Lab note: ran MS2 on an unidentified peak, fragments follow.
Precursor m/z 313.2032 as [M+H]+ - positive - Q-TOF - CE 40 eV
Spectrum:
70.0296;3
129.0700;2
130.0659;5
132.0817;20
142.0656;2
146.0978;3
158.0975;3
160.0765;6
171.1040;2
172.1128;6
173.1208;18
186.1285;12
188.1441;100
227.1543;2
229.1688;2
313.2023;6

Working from [M+H]+: M = 313.2032 - 1.0073 = 312.1959 Da.
formula_candidates=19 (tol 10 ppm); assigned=C18H24N4O; error=+2.9 ppm; rdbe=9
Observed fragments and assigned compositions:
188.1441 C13H18N+, loss of C5H7N3O
186.1285 C13H16N+, loss of C5H9N3O
173.1208 C12H15N+, loss of C6H10N3O
172.1128 C12H14N+, loss of C6H11N3O
160.0765 C10H10NO+, loss of C8H15N3
132.0817 C9H10N+, loss of C9H15N3O
130.0659 C9H8N+, loss of C9H17N3O
Matched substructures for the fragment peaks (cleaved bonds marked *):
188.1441 *N1CCc2ccc(C(C)(C)C)cc2C1
186.1285 *N1CCc2ccc(C(C)(C)C)cc2C1
160.0765 *C(=O)N1CCc2ccc(*)cc2C1
132.0817 *c1ccc2c(c1)CN(*)CC2
The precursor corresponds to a C18H24N4O species with structure CCn1nncc1C(=O)N1CCc2ccc(C(C)(C)C)cc2C1.
